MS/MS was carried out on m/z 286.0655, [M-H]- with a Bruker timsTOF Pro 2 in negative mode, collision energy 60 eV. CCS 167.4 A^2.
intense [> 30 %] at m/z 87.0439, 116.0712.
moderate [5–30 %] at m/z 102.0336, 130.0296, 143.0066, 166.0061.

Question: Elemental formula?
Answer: C13H15ClFNO3
Question: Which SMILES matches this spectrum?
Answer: CC(C)(CNC(=O)Cc1c(F)cccc1Cl)C(=O)O
